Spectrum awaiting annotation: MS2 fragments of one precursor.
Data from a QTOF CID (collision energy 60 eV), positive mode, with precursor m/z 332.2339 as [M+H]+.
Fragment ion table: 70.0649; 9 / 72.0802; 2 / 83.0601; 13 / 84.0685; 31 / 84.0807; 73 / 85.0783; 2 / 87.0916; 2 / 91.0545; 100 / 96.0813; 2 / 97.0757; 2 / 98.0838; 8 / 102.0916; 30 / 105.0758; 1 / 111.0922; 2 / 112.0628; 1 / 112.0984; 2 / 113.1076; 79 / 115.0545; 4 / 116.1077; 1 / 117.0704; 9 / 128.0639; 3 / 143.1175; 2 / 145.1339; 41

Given [M+H]+, one obtains M = 332.2339 - 1.0073 = 331.2266 Da.
10 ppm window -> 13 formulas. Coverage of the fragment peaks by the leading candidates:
C12H29N9S -0.1 ppm, 71%
C19H29N3O2 +2.0 ppm, 91%
C12H26FN9O +6.6 ppm, 89%
C14H27F2N7 -9.0 ppm, 71%
C17H28F3N3 +9.3 ppm, 71%
Fragment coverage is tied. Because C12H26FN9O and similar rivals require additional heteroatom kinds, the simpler C19H29N3O2 is chosen (+2.0 ppm; RDBE 7).
Formulas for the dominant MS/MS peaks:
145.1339 C7H17N2O+, loss of C12H13NO
113.1076 C6H13N2+, loss of C13H17NO2
102.0916 C5H12NO+, loss of C14H18N2O
91.0545 C7H7+, loss of C12H23N3O2; benzyl/tropylium
84.0807 C5H10N+, loss of C14H20N2O2
84.0685 C4H8N2+, loss of C15H22NO2
83.0601 C4H7N2+, loss of C15H23NO2
Annotated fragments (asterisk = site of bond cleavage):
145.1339 *N1CCN(CCOC)CC1
113.1076 *CCN1CCN(*)CC1
91.0545 *Cc1ccccc1
84.0807 *CC(N*)C1CC1
Answer: C19H29N3O2, COCCN1CCN(C(=O)NC(Cc2ccccc2)C2CC2)CC1
